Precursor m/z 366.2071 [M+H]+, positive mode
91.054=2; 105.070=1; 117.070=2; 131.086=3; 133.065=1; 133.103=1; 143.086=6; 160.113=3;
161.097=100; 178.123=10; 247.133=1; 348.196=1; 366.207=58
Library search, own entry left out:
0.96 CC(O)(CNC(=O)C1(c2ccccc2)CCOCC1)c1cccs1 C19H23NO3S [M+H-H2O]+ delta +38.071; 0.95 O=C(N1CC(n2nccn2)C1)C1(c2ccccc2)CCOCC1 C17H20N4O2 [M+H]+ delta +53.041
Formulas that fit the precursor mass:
C23H27NO3 (+2.0 ppm), C15H28F5NO3 (+2.4 ppm), C12H27N7O6 (-6.7 ppm), C19H23N7O (+9.4 ppm); 40 CHNOPSFCl formulas within 10 ppm
MolecularFormula:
C23H27NO3
Annotate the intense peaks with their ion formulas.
178.123 C11H16NO+, 161.097 C11H13O+, 160.113 C11H14N+, 143.086 C11H11+
Proposed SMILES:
CC1CN(C(=O)C2(c3ccccc3)CCOCC2)CC(c2ccccc2)O1
Chemical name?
2-methyl-6-phenyl-4-(4-phenyloxane-4-carbonyl)morpholine
Instrument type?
Bruker timsTOF Pro 2
Collision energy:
20 eV
CCS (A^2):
183.6
